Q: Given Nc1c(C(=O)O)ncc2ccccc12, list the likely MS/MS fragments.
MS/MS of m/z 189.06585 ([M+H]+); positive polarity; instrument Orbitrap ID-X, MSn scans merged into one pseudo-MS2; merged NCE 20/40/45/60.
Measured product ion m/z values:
62.01507 2
63.02288 23
89.03853 61
116.04948 92
117.05731 2
118.06514 4
134.06002 26
142.05266 2
143.06040 43
144.04439 25
161.07098 29
189.06591 100
